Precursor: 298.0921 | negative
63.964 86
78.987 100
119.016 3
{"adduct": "[M-H]-", "candidate_formulas": "C12H12F3N5O (-0.1 ppm), C14H18FNO3S (+0.8 ppm), C11H23Cl2N3S (+1.3 ppm), C14H16ClF2N3 (-2.4 ppm), C9H19ClFN5OS (+3.6 ppm); 34 CHNOPSFCl formulas within 10 ppm", "formula": "C14H18FNO3S", "fragments": "78.987 CH3O2S-; 63.964 O2S-", "rdbe": "6", "smiles": "Cc1cc(C(=O)NCC2(S(C)(=O)=O)CC2)cc(C)c1F", "instrument": "Bruker timsTOF Pro 2", "collision_energy": "60 eV", "ccs": "171.8"}
